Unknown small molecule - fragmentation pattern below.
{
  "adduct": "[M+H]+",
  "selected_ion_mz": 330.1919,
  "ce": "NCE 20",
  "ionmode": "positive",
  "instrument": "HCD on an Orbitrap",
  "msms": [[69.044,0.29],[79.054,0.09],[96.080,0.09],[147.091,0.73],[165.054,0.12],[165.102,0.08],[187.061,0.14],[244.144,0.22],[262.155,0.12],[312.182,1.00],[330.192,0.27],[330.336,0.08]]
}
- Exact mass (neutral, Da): 329.1852
- Deduce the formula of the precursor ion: C17H24N5O2+
- List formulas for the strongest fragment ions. 312.182 C17H22N5O+; 147.091 C9H11N2+; 69.044 C3H5N2+
- Note: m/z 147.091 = C9H11N2+
- Neutral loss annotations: H2O (water) to 312.182
- Formula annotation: C17H23N5O2
- Degree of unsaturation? 9
- Annotated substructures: amide, alcohol, pyrazole
- Report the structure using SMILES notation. O=C(NC1CC(Cn2cccn2)CC1O)c1[nH]ncc1C1CCC1
